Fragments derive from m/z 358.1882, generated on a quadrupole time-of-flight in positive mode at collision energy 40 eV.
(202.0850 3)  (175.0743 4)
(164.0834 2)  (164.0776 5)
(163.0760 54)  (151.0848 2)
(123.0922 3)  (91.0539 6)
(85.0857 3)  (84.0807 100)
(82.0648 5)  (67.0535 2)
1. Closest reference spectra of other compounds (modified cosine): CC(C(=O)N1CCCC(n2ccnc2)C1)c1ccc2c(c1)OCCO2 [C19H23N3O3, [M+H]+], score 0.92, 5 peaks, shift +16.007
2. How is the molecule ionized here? [M+H]+
3. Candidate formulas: C18H23N5O3 (+2.3 ppm), C14H28FNO8 (+2.9 ppm), C16H33Cl2NO3 (-7.9 ppm), C12H28ClN5O5 (+8.5 ppm); 44 CHNOPSFCl formulas within 10 ppm
4. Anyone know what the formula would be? C18H23N5O3
5. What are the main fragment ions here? 175.0743 C11H11O2+; 163.0760 C10H11O2+; 91.0539 C7H7+; 84.0807 C5H10N+; 82.0648 C5H8N+
6. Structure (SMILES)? O=C(NCCc1ccc2c(c1)OCCO2)c1cn(C2CCNCC2)nn1
